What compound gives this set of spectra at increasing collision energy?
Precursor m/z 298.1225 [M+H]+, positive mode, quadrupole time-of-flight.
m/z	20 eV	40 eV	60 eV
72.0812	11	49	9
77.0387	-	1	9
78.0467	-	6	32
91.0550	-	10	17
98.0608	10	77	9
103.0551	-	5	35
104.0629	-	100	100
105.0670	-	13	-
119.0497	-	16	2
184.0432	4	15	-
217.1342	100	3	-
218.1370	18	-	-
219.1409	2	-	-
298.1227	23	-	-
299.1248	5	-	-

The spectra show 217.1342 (C13H17N2O+) as the strongest signal at low energy, with 104.0629 (C8H8+) taking its place at high energy.
{"fragments": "217.1342 C13H17N2O+; 184.0432 C8H10NO2S+; 119.0497 C8H7O+; 104.0629 C8H8+; 103.0551 C8H7+; 98.0608 C5H8NO+; 91.0550 C7H7+; 78.0467 C6H6+", "formula": "C13H19N3O3S", "smiles": "NS(=O)(=O)Cc1ccc(CNC(=O)N2CCCC2)cc1"}
